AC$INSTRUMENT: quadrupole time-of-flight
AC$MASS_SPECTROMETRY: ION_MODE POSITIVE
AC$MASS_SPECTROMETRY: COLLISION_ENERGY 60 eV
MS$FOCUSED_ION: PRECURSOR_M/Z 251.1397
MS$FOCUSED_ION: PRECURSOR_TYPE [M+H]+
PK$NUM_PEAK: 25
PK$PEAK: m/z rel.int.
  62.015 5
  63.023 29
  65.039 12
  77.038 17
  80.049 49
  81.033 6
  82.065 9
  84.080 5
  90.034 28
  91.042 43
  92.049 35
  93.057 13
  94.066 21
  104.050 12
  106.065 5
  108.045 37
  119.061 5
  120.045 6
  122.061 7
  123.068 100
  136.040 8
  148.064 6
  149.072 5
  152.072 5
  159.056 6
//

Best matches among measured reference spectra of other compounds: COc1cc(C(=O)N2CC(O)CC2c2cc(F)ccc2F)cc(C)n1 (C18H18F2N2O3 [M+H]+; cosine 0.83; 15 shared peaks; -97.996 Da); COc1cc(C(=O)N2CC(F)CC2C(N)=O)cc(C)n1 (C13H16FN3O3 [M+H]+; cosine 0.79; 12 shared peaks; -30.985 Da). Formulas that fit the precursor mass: C13H18N2O3 (+2.7 ppm), C8H19ClN6O (+6.1 ppm), C7H19N6O2P (+6.8 ppm); 10 CHNOPSFCl formulas within 10 ppm. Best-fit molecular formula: C13H18N2O3. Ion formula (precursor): C13H19N2O3+. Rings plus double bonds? 6. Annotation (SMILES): COc1cc(C(=O)N2CC(O)CC2C)cc(C)n1.
